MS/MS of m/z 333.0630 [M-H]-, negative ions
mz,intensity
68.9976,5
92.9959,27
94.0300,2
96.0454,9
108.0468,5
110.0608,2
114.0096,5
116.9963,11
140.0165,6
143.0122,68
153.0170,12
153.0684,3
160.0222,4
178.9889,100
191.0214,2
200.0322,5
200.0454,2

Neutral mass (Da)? 334.0696
Possible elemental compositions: C17H10N4O4 (+0.2 ppm), C14H14ClF3N2O2 (+2.1 ppm), C15H7FN8O (-7.2 ppm); 98 CHNOPSFCl formulas within 10 ppm
Best-fit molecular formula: C14H14ClF3N2O2
Peak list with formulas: 178.9889 C7H3ClF3-; 143.0122 C7H2F3-; 96.0454 C5H6NO-
Inferred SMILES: CC1(CNC(=O)c2ccc(Cl)c(C(F)(F)F)c2)CCC(=O)N1
Name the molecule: 4-chloro-N-[(2-methyl-5-oxopyrrolidin-2-yl)methyl]-3-(trifluoromethyl)benzamide
Instrument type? Bruker timsTOF Pro 2
Energy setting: 60 eV
CCS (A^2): 172.7
